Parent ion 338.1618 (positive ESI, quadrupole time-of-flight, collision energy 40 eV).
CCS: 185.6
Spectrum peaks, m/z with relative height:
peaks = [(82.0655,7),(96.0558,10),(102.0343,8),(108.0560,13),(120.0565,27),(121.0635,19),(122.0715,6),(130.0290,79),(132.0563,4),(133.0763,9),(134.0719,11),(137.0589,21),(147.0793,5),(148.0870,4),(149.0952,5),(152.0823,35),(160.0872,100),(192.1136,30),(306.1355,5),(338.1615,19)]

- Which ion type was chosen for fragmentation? [M+H]+
- Write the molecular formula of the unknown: C18H19N5O2
- Suggested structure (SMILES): COC1CC(CNC(=O)c2cccc(C#N)c2)N(c2ccncn2)C1
